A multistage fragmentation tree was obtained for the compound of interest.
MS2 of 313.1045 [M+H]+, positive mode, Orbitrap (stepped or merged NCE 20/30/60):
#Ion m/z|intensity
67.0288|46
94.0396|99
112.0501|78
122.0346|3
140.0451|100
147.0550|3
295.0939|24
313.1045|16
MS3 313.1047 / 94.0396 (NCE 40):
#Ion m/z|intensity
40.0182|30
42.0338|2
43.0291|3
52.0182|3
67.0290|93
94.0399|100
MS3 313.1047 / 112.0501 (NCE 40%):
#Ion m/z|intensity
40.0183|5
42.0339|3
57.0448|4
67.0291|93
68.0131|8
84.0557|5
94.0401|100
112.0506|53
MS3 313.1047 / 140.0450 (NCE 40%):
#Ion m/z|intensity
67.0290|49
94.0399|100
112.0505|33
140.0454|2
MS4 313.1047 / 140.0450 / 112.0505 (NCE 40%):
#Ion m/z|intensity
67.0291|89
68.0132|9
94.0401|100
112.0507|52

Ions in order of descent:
C14H13N6O3+, minus C10H9N3O3 gives C4H4N3+
1. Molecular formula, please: C14H12N6O3
2. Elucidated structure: Nc1nccnc1C(=O)Nc1cccc(N2C(=O)CNC2=O)c1
